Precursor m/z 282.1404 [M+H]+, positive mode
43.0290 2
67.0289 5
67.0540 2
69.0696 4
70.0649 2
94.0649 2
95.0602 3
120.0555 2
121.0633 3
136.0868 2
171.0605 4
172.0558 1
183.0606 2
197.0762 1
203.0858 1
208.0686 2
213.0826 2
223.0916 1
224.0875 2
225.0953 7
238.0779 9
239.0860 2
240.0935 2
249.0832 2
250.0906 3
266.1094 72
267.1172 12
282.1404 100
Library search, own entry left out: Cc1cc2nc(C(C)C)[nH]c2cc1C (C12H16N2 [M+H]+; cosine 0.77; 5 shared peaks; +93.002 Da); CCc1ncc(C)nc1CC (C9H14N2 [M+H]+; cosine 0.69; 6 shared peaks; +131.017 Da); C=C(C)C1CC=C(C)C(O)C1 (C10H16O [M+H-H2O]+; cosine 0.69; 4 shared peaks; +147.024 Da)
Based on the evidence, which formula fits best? C17H16FN3
Exercise: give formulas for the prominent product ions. 267.1172 C16H14FN3+, 266.1094 C16H13FN3+, 238.0779 C14H9FN3+
Ontology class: Benzenoids > Naphthalenes
Please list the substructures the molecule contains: benzene ring, pyrimidine, aryl fluoride
Proposed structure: CC(C)c1cc(-c2ccc(F)c3ccccc23)nc(N)n1
Which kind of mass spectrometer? Orbitrap ID-X
Energy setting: stepped or merged NCE 20/60
